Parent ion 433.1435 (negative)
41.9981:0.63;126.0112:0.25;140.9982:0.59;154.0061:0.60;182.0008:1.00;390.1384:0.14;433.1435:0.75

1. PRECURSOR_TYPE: [M-H]-
2. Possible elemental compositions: C18H24F2N2O8 (+1.6 ppm), C21H24ClFN4O3 (-3.0 ppm), C20H29F2O4PS (+3.6 ppm), C14H23F5N6O2S (-3.6 ppm), C15H31ClN2O8S (+4.2 ppm); 109 CHNOPSFCl formulas within 5 ppm
3. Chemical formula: C21H24ClFN4O3
4. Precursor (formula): C21H23ClFN4O3-
5. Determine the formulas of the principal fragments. 390.1384 C20H22ClFN3O2-; 41.9981 CNO-
6. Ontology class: Benzene and substituted derivatives / N-phenylureas
7. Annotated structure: c1(OCC(=O)N2CCN(Cc3ccc(F)cc3)CC2C)ccc(Cl)cc1NC(N)=O
8. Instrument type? Orbitrap ID-X
9. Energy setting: NCE 15/20/60 merged
